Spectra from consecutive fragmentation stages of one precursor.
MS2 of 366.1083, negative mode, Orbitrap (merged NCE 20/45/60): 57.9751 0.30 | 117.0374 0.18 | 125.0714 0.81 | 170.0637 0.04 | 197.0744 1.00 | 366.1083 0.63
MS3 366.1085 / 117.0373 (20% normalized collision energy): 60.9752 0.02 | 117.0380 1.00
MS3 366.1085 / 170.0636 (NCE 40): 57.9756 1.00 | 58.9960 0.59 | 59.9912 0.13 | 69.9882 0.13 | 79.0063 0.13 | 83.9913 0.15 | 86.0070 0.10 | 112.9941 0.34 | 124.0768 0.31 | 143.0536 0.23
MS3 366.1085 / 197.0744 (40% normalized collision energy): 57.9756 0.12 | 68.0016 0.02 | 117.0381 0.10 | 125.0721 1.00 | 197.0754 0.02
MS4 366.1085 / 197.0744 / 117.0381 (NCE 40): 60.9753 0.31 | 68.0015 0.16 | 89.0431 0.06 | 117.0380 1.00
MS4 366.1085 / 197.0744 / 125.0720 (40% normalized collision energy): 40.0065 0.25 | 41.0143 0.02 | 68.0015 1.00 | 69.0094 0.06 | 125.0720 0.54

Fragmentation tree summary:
C17H18F2N3O2S-, minus C8H5F2NO gives C9H13N2OS-
Question: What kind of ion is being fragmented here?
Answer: [M-H]-
Question: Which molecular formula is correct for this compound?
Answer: C17H19F2N3O2S
Question: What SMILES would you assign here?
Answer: N(C(=O)C(C)(C)C)c1nc(CC(=O)NCc2c(F)cccc2F)cs1
